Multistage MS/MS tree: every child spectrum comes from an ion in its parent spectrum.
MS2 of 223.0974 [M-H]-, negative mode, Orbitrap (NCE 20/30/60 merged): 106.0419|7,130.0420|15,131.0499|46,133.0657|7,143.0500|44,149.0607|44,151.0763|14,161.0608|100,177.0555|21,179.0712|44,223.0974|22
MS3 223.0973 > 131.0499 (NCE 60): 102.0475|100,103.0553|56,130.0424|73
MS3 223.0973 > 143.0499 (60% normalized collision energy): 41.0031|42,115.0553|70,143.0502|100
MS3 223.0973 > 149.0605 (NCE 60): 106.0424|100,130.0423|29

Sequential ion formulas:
C12H15O4- -(C3H8O3)-> C9H7O-
C12H15O4- -(C2H8O3)-> C10H7O-
C12H15O4- -(C3H6O2)-> C9H9O2-
Elemental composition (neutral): C12H16O4
Natural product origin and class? Polyketides; Aromatic polyketides; Simple aromatic polyketides
Structure, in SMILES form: OC(C=Cc1cccc(O)c1CO)C(C)O
Structure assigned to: Sordariol
Which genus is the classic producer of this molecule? Sordaria
